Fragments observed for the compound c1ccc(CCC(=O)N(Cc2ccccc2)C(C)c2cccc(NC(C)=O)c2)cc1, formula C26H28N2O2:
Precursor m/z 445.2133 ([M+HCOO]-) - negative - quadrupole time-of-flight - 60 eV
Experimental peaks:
77.040 | 8; 93.054 | 4; 118.066 | 57; 160.077 | 100; 161.071 | 8; 238.123 | 44; 267.151 | 3
CCS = 209.7
